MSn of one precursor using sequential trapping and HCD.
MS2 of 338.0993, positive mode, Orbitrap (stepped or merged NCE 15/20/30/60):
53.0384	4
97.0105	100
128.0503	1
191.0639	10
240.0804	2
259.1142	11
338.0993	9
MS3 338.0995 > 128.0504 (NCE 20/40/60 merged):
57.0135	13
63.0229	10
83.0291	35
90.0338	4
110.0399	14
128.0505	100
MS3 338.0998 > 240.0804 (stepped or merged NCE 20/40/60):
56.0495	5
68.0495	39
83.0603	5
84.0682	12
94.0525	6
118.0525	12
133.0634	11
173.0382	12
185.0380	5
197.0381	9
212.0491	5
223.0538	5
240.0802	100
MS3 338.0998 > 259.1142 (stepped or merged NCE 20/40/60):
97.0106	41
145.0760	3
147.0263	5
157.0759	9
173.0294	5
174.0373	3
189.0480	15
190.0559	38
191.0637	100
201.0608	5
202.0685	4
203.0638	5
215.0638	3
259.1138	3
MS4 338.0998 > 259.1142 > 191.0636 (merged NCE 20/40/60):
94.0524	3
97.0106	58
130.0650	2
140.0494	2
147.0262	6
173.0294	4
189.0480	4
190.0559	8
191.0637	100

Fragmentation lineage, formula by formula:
C15H20N3O2S2+ -(C6H14N2O2S2)-> C9H6N+
C15H20N3O2S2+ -(C5H6S)-> C10H14N3O2S+
C15H20N3O2S2+ -(CH3O2S)-> C14H17N3S+ -(C4H6N)-> C10H11N2S+
Adduct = [M+H]+
Formula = C15H19N3O2S2
Smiles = CS(=O)(=O)c1ccc(N2CCN(Cc3cccs3)CC2)nc1
